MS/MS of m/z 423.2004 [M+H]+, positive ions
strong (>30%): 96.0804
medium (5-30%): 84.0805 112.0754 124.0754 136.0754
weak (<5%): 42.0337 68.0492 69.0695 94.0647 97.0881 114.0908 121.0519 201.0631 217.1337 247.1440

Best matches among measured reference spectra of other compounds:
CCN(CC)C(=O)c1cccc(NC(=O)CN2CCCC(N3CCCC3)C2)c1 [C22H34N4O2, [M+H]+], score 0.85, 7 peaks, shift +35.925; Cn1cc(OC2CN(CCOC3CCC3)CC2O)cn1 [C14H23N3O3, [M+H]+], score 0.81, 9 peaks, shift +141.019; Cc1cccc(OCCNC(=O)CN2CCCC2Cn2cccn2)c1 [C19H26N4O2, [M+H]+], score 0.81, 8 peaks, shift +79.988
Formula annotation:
C21H25F3N4O2
Which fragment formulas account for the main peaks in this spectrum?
201.0631 C9H8F3N2+; 136.0754 C8H10NO+; 124.0754 C7H10NO+; 112.0754 C6H10NO+; 96.0804 C6H10N+; 84.0805 C5H10N+
Marker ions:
84.0805 = tetrahydropyridinium (piperidine type)
Can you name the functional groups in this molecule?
amide; methoxy; tertiary amine; benzene ring; pyridine; piperidine; trifluoromethyl
What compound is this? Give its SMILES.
COc1ccccc1NC(=O)CN1CCCC(N(C)c2ncccc2C(F)(F)F)C1
Instrument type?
Orbitrap ID-X
Energy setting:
60% (normalized)
